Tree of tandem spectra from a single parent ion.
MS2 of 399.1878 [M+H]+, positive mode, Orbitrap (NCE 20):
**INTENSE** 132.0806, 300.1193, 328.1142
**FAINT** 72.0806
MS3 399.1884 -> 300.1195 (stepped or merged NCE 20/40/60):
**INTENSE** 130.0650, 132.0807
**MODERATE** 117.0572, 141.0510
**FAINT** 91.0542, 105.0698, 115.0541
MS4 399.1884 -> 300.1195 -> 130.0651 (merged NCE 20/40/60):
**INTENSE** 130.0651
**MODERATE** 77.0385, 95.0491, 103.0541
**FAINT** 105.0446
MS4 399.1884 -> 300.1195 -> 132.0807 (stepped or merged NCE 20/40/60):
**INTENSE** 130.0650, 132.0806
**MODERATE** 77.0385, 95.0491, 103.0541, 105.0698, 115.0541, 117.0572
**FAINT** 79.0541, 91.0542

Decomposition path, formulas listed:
C23H25F2N2O2+ -(C5H9NO)-> C18H16F2NO+ -(C9H8F2O)-> C9H8N+
C23H25F2N2O2+ -(C5H9NO)-> C18H16F2NO+ -(C9H6F2O)-> C9H10N+
FORMULA	C23H24F2N2O2
SMILES	O=C(C1Cc2ccccc2CN1C(=O)Cc1ccc(C(F)F)cc1)N1CCCC1
